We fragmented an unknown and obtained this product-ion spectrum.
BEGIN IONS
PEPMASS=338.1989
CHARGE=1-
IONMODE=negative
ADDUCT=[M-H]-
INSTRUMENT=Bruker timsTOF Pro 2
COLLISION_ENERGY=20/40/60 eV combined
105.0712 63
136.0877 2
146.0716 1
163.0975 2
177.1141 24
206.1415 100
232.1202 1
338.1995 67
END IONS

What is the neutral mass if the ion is [M-H]-? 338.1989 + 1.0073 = 339.2062 Da.
Accurate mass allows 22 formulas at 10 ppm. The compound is C19H25N5O (+0.8 ppm, 10 rings plus double bonds).
The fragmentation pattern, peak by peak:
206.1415 C10H16N5-, loss of C9H8O
177.1141 C9H13N4-, loss of C10H11NO
105.0712 C8H9-, loss of C11H15N5O
Give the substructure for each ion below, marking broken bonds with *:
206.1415 *N1CC2(C1)CN(C)CC2c1nnc(C)[nH]1
105.0712 *Cc1ccccc1C
Candidate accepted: N1(C(=O)Cc2ccccc2C)CC2(CN(C)CC2c2nnc(C)[nH]2)C1, C19H25N5O.
FYI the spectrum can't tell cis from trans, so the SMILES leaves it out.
